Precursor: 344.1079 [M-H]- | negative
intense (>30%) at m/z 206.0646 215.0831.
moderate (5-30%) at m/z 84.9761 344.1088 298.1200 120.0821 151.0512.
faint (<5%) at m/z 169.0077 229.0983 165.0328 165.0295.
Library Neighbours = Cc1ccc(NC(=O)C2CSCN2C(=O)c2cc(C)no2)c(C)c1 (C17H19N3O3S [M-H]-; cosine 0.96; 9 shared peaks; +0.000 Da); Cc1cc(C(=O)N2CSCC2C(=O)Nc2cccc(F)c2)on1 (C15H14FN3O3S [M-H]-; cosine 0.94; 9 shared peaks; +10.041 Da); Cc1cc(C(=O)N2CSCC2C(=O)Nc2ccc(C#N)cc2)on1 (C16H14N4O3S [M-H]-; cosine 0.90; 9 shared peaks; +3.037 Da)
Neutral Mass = 345.1147
Formula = C17H19N3O3S
Smiles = C1SCC(C(=O)Nc2cccc(C)c2C)N1C(=O)c1cc(C)no1
Instrument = Bruker timsTOF Pro 2
Collision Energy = stepped 20/40/60 eV
Ccs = 181.6
